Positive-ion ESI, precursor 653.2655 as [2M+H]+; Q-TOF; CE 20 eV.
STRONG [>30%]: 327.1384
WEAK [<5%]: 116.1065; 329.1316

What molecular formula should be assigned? C15H22N2O4S
What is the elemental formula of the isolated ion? C30H45N4O8S2+
Identify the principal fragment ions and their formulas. 116.1065 C6H14NO+
Name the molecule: 1-[(4-methanesulfonylphenyl)methyl]-3-[1-(oxolan-2-yl)ethyl]urea
Give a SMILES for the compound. CC(NC(=O)NCc1ccc(S(C)(=O)=O)cc1)C1CCCO1
